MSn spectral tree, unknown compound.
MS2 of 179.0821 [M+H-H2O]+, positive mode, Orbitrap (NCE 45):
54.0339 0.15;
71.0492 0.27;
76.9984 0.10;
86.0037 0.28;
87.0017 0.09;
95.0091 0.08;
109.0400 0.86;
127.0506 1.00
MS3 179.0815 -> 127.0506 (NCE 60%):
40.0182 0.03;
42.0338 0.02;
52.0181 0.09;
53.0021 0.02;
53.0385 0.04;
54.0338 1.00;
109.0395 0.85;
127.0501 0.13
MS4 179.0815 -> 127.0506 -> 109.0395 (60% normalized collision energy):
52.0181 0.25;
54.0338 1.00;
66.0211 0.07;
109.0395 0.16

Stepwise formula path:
C9H11N2O2+ -(C4H4)-> C5H7N2O2+ -(H2O)-> C5H5N2O+
{"formula": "C9H12N2O3", "smiles": "Cn1nc(C(=O)O)cc1C1CCCO1"}
